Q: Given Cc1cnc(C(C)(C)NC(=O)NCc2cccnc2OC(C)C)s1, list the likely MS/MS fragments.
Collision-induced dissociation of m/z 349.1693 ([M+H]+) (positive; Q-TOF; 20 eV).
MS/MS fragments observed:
> 30 % at m/z 140.0537.
5–30 % at m/z 108.0454, 125.0719, 142.0496, 150.0920, 157.0803, 167.1187, 183.0596.
≤ 5 % at m/z 151.0511, 168.0774.
